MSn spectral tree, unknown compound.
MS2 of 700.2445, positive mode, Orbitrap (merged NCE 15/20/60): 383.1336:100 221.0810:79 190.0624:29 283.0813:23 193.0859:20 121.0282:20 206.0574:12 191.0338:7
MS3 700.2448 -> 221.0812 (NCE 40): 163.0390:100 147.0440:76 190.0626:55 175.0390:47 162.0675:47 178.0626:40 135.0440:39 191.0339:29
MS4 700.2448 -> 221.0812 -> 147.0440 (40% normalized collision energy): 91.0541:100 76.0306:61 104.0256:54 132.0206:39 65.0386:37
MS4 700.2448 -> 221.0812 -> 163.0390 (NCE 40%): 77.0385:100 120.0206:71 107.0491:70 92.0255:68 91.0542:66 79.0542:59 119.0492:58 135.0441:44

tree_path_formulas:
C31H42NO17+ -(C19H29NO13)-> C12H13O4+ -(C3H6O2)-> C9H7O2+
C31H42NO17+ -(C19H29NO13)-> C12H13O4+ -(C3H6O)-> C9H7O3+
{"adduct": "[M+NH4]+", "formula": "C31H38O17", "smiles": "COc1cc(C=CC(=O)OC2C(O)C(CO)OC2(CO)OC2OC(COC(=O)c3ccc(O)cc3)C(O)C(O)C2O)cc(OC)c1OC", "name": "Tenuifoliside A"}
